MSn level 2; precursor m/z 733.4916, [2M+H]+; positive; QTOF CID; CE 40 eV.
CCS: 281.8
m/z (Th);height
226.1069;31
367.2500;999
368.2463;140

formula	C22H30N4O
